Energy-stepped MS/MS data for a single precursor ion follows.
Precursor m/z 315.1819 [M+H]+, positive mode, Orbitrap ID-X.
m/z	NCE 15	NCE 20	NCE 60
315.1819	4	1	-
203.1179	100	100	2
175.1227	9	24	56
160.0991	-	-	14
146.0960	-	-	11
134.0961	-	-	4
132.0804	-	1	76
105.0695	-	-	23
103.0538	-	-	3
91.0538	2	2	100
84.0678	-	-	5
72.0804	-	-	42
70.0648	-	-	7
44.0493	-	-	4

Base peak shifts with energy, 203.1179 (C12H15N2O+) first, then 91.0538 (C7H7+) at the top of the ramp.
Dominant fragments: 203.1179 C12H15N2O+; 175.1227 C11H15N2+; 160.0991 C10H12N2+; 146.0960 C10H12N+; 132.0804 C9H10N+; 105.0695 C8H9+; 91.0538 C7H7+; 72.0804 C4H10N+. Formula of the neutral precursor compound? C17H22N4O2. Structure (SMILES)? CC(C)c1noc(CN2CCN(Cc3ccccc3)C(=O)C2)n1.
